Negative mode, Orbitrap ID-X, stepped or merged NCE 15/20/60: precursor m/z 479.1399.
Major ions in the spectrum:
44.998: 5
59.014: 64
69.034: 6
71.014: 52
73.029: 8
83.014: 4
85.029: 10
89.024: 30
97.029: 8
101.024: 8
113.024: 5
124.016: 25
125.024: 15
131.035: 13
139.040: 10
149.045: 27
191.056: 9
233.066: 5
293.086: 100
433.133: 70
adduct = [M+HCOO]-
candidate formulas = C18H26O12 (-1.7 ppm), C19H31Cl2F3OS (-1.8 ppm), C20H20F6N2O2 (-2.8 ppm), C18H28ClF4O3P (+3.7 ppm); 117 CHNOPSFCl formulas within 5 ppm
formula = C18H26O12
precursor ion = C19H27O14-
fragments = 433.133 C18H25O12-, 293.086 C11H17O9-, 149.045 C5H9O5-, 125.024 C6H5O3-, 124.016 C6H4O3-, 89.024 C3H5O3-, 71.014 C3H3O2-, 59.014 C2H3O2-
smiles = COc1cc(OC2OC(COC3OCC(O)C(O)C3O)C(O)C(O)C2O)ccc1O
name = 2-(4-Hydroxy-3-methoxyphenoxy)-6-[(3,4,5-trihydroxyoxan-2-yl)oxymethyl]oxane-3,4,5-triol
main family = Asteraceae
